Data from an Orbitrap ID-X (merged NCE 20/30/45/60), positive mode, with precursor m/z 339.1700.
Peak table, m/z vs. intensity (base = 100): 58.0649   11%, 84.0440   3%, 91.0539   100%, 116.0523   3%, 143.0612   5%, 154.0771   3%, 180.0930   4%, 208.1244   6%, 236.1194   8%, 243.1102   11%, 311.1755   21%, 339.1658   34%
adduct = [M+H]+
formula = C20H22N2O3
smiles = CCOc1ccc(N2C(=O)CC(N(C)Cc3ccccc3)C2=O)cc1
